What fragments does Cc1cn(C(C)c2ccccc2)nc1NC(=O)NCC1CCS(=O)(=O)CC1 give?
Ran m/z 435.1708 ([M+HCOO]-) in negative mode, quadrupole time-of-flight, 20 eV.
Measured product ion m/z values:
large [30-100%]: m/z 188.038 [C7H10NO3S-]; 389.164 [C19H25N4O3S-]
small [0-5%]: m/z 160.043 [C6H10NO2S-]
